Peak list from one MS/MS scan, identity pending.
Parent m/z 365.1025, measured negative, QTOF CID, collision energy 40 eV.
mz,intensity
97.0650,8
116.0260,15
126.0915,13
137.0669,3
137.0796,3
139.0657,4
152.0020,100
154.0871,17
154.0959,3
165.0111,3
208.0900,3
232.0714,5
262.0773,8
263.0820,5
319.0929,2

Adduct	[M+HCOO]-
Neutral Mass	320.1040
Fragments	154.0871 C8H12NO2-, 152.0020 C6H3ClN3-, 116.0260 C6H2N3-
Formula	C15H17ClN4O2
Rdbe	9
Groups	amide, aniline nitrogen, nitrile, pyridine, pyrrolidine, aryl chloride
Smiles	CNC(=O)C12CCOCC1CN(c1ncc(C#N)cc1Cl)C2
